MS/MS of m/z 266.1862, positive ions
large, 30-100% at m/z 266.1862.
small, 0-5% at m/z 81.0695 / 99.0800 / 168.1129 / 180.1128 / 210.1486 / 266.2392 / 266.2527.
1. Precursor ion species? [M+H]+
2. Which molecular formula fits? C14H23N3O2
3. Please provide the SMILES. C1(c2nc(C)no2)CCN(CC2CCCCO2)CC1
4. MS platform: Orbitrap ID-X
5. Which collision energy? NCE 20%
